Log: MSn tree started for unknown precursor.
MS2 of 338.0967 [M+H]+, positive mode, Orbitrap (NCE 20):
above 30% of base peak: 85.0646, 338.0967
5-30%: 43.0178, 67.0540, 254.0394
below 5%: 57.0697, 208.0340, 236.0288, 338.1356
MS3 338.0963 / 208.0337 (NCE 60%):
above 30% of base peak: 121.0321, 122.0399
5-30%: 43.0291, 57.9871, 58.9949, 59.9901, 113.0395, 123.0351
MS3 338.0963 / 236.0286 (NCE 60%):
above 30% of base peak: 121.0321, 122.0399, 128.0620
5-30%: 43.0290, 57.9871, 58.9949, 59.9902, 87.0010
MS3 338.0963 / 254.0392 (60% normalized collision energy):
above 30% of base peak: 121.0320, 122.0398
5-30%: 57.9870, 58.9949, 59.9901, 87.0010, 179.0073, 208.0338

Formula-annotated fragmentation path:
C15H17FN3O3S+, minus C6H10O3 gives C9H7FN3S+
C15H17FN3O3S+, minus C5H10O2 gives C10H7FN3OS+
C15H17FN3O3S+, minus C5H8O gives C10H9FN3O2S+
- what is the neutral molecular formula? C15H16FN3O3S
- Output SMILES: O=C(O)CSc1nnc(-c2ccc(F)cc2)n1CC1CCCO1
